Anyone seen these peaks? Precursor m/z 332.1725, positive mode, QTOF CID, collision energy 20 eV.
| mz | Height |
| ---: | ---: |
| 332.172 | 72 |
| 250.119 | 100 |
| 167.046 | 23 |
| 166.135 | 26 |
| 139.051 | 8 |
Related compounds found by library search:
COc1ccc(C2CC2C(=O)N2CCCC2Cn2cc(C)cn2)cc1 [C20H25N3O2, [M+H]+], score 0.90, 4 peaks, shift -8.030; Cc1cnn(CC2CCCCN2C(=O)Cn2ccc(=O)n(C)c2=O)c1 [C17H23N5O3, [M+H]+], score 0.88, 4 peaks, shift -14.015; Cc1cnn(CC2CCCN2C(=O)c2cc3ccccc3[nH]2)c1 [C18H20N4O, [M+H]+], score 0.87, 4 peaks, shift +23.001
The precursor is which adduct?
[M+H]+
Possible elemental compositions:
C13H22FN5O4 (-1.1 ppm), C16H21N5O3 (+2.4 ppm), C15H26ClN3O3 (-3.2 ppm); 36 CHNOPSFCl formulas within 10 ppm
Formula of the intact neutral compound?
C16H21N5O3
Fragment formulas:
250.119 C12H16N3O3+, 167.046 C7H7N2O3+, 166.135 C9H16N3+
Predicted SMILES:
Cc1cnn(CC2CCCN2C(=O)Cn2ccc(=O)n(C)c2=O)c1
